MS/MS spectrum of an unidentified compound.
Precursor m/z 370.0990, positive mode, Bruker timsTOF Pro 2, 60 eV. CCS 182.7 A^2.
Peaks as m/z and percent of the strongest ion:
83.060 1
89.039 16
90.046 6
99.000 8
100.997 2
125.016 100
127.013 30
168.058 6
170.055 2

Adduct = [M+H]+
Formula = C16H20ClN3O3S
Smiles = Cc1noc(C)c1S(=O)(=O)N1CCN(Cc2cccc(Cl)c2)CC1
